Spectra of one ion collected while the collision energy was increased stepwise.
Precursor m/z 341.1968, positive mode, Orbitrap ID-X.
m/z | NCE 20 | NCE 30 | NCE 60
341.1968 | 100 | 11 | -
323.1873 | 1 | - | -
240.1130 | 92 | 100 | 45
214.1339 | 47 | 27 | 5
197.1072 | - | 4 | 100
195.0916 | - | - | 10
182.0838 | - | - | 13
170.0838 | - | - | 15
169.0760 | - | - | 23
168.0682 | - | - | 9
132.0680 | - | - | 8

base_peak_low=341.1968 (C19H25N4O2+); base_peak_high=197.1072 (C13H13N2+)
Which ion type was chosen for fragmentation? [M+H]+
Which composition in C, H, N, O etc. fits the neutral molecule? C19H24N4O2
Structure, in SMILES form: O=C(NCC1CCCO1)N1CCC(c2ccc3cccnc3n2)CC1
